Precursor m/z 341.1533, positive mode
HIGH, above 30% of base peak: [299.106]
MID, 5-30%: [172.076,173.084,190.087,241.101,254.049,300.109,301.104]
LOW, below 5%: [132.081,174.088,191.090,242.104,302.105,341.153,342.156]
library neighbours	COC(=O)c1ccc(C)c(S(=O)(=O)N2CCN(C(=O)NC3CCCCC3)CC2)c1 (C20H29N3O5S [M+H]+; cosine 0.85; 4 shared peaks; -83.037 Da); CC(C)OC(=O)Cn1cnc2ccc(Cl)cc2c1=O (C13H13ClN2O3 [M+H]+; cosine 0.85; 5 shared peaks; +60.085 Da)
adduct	[M+H]+
candidate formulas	C16H30ClFS2 (-0.4 ppm), C16H24N2O4S (+1.0 ppm), C9H18F6N6O (+4.1 ppm); 57 CHNOPSFCl formulas within 10 ppm
formula	C16H24N2O4S
precursor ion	C16H25N2O4S+
smiles	CC(C)OCC(=O)N1CCCc2ccc(S(=O)(=O)N(C)C)cc21
instrument	Bruker timsTOF Pro 2
collision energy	20 eV
ccs	181.6
